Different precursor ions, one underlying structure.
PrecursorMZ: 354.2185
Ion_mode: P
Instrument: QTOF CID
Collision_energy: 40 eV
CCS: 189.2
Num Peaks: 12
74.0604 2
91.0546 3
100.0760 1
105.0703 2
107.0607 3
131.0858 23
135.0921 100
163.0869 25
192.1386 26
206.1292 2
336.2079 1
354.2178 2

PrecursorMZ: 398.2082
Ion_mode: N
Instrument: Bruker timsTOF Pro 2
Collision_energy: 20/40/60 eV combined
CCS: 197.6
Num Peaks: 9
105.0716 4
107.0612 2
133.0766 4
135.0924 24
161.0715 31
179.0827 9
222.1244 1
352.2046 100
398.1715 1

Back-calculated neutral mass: 353.2112 from 354.2185 as [M+H]+; 353.2100 from 398.2082 as [M+HCOO]-.
1. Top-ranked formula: C21H27N3O2
2. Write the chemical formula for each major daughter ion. from the [M+H]+ precursor, 192.1386 C12H18NO+, 163.0869 C9H11N2O+, 135.0921 C8H11N2+, 131.0858 C10H11+, 107.0607 C6H7N2+
3. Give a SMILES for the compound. C1CCc2[nH]nc(CC(=O)N3CCOC(CCc4ccccc4)C3)c2C1
